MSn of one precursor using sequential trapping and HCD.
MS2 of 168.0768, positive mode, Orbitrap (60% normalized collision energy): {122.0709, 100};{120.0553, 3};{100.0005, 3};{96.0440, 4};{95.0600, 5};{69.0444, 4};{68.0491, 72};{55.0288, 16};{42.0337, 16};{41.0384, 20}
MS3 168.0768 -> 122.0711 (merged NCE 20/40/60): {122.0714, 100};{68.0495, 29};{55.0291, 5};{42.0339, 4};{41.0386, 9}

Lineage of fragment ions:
C7H10N3O2+ -(CH2O2)-> C6H8N3+
1. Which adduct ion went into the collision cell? [M+H]+
2. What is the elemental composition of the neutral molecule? C7H9N3O2
3. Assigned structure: n12ncnc1C(C(=O)O)CCC2
